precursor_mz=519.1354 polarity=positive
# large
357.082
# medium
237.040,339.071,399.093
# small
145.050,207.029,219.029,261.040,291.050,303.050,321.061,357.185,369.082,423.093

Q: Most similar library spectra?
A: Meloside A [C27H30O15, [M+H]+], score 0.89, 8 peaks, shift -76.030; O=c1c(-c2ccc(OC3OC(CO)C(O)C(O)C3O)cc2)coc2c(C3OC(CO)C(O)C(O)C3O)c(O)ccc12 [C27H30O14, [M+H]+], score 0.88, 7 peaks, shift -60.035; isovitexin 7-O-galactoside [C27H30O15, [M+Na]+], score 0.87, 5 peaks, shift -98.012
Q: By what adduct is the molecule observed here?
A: [M+H]+
Q: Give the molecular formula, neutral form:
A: C21H26O15
Q: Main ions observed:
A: 399.093 C17H19O11+, 357.082 C15H17O10+, 339.071 C15H15O9+, 321.061 C15H13O8+, 303.050 C15H11O7+, 237.040 C11H9O6+, 219.029 C11H7O5+, 207.029 C10H7O5+
Q: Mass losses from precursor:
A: C6H10O5 (an anhydrohexose) to 357.082, C6H12O6 (a hexose) to 339.071
Q: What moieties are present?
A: phenol, alcohol, glycoside, benzene ring
Q: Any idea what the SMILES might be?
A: O=c1ccc2c(O)c(C3OC(CO)C(O)C(O)C3O)c(O)c(OC3OC(CO)C(O)C(O)C3O)c2o1
Q: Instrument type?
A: Orbitrap ID-X
Q: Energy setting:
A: 20% (normalized)
